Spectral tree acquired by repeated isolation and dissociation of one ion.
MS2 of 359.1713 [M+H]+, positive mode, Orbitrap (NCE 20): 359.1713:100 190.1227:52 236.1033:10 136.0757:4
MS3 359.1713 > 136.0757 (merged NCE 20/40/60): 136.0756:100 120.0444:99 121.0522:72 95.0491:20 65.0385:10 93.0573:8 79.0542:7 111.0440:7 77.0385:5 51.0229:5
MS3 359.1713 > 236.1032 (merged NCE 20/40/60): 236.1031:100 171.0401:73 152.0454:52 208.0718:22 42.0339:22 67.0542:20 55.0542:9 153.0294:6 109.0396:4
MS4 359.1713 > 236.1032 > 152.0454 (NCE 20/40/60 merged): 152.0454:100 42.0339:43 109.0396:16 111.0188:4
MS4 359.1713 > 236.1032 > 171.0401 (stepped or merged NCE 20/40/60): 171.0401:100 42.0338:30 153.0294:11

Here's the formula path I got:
C18H23N4O4+ -(C10H13N3O3)-> C8H10NO+
C18H23N4O4+ -(C7H9NO)-> C11H14N3O3+ -(C5H8O)-> C6H6N3O2+
Formula: C18H22N4O4
Smiles: c1cccc(N2CCC(NC(=O)c3cn(C)c(=O)[nH]c3=O)CC2)c1OC
